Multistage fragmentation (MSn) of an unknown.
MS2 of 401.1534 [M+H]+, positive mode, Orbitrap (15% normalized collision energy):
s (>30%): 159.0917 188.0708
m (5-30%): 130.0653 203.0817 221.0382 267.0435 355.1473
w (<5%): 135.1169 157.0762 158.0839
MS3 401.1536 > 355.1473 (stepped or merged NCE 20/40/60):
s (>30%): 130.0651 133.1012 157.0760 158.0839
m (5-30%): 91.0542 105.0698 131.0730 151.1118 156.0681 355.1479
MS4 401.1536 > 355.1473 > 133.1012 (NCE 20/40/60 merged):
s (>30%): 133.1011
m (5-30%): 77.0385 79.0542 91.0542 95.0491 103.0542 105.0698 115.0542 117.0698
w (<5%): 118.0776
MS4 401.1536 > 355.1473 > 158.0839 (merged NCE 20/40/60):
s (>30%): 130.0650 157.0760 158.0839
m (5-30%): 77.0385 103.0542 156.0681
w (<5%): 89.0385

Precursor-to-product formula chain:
C21H25N2O4S+ -(CH2O2)-> C20H23N2O2S+ -(C10H10N2O2S)-> C10H13+
C21H25N2O4S+ -(CH2O2)-> C20H23N2O2S+ -(C10H13O2S)-> C10H10N2+
Neutral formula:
C21H24N2O4S
Identify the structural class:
Benzene and substituted derivatives / Benzenesulfonamides
Assigned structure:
Cc1cc(C)c(C)c(S(=O)(=O)NC(Cc2c[nH]c3ccccc23)C(=O)O)c1C
